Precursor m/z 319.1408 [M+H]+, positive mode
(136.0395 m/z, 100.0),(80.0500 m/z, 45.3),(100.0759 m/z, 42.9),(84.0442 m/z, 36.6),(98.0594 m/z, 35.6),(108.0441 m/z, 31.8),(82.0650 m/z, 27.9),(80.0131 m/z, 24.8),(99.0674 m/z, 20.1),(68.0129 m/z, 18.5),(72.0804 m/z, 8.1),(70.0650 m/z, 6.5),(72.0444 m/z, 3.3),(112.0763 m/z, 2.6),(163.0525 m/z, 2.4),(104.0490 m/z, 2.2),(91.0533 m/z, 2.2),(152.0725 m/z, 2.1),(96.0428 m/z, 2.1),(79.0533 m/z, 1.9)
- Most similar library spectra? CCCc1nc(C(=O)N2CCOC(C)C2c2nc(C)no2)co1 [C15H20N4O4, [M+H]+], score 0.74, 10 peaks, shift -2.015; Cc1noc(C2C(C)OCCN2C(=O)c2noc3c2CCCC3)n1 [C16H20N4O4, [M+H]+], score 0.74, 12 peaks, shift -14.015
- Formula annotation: C15H18N4O4
- What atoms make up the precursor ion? C15H19N4O4+
- Annotate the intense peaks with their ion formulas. 136.0395 C7H6NO2+, 108.0441 C6H6NO+, 100.0759 C5H10NO+, 98.0594 C5H8NO+, 84.0442 C4H6NO+, 82.0650 C5H8N+, 80.0500 C5H6N+, 80.0131 C4H2NO+
- Ring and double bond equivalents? 9
- Top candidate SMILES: Cc1noc(C2C(C)OCCN2C(=O)c2cc(C3CC3)no2)n1
- Instrument: Bruker timsTOF Pro 2
- Which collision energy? 60 eV
- CCS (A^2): 176.2
